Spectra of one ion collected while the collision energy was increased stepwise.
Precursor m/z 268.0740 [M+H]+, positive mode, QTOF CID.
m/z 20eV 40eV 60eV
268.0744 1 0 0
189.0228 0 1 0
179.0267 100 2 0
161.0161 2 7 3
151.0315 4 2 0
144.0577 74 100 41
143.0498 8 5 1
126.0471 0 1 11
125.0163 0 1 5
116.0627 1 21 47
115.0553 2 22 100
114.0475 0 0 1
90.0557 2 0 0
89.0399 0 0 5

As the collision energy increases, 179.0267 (C10H8ClO+) gives way to 115.0553 (C9H7+) as the dominant ion.
- Empirical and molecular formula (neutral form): C13H14ClNO3
- Assigned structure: c1cccc(C2CC2C(=O)N(C)CC(=O)O)c1Cl
- Identified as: 2-{1-[2-(2-chlorophenyl)cyclopropyl]-N-methylformamido}acetic acid
